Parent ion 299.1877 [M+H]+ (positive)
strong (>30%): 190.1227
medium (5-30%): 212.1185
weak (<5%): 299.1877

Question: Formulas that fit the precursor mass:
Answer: C14H23FN4O2 (-0.3 ppm), C16H27ClN2O (-2.6 ppm), C17H22N4O (+3.6 ppm), C11H24F2N4O3 (-4.1 ppm), C13H27FO6 (+4.2 ppm); 7 CHNOPSFCl formulas within 5 ppm
Question: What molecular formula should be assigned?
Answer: C17H22N4O
Question: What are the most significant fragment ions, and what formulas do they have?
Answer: 212.1185 C13H14N3+; 190.1227 C12H16NO+
Question: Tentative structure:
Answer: Cc1cc(NC(CN2CCOCC2)c2ccccc2)ncn1
Question: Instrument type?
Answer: Orbitrap ID-X
Question: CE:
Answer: 30% (normalized)
